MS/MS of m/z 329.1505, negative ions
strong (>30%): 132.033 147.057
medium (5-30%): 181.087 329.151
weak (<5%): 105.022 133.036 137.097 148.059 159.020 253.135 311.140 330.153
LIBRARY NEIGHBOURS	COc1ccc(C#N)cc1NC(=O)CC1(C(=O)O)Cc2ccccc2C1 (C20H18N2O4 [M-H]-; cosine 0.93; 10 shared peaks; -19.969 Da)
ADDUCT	[M-H]-
FORMULA	C18H22N2O4
FRAGMENTS	181.087 C10H13O3-; 147.057 C8H7N2O-; 132.033 C7H4N2O-
RDBE	9
SMILES	COc1ccc(C#N)cc1NC(=O)CC1(C(=O)O)CCCCCC1
NAME	1-{[(5-cyano-2-methoxyphenyl)carbamoyl]methyl}cycloheptane-1-carboxylic acid
INSTRUMENT	Bruker timsTOF Pro 2
COLLISION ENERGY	stepped 20/40/60 eV
CCS	179.5
